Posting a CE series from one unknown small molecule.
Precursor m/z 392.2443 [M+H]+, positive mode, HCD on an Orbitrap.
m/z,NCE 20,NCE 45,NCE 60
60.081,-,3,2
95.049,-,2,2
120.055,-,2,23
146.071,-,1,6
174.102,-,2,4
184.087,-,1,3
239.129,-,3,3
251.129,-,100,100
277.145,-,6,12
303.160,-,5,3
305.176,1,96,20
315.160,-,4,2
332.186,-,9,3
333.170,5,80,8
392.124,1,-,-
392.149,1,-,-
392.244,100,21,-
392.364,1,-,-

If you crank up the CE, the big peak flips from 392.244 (C23H30N5O+) to 251.129 (C15H15N4+).
Top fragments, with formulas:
333.170 C20H21N4O+, 305.176 C19H21N4+, 277.145 C17H17N4+, 251.129 C15H15N4+, 120.055 C6H6N3+
Which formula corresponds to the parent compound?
C23H29N5O
Molecule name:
1-[2-(2,4-DIMETHYLPHENYL)PYRAZOLO[1,5-A]PYRAZIN-4-YL]-N-(PROPAN-2-YL)PIPERIDINE-4-CARBOXAMIDE
Structural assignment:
Cc1ccc(-c2cc3c(N4CCC(C(=O)NC(C)C)CC4)nccn3n2)c(C)c1
